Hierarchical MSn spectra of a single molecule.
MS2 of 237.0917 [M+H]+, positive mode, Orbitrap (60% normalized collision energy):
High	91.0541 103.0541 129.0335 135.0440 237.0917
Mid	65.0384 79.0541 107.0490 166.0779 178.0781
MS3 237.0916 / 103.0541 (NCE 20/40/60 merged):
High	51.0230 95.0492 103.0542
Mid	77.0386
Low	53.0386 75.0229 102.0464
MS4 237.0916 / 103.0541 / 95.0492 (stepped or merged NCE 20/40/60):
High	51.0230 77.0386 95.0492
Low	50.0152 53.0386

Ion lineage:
C16H13O2+, minus C8H6O2 gives C8H7+
{"formula": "C16H12O2", "class": "Flavonoids / Flavones", "name": "6-Methylflavone", "smiles": "Cc1ccc2oc(-c3ccccc3)cc(=O)c2c1"}
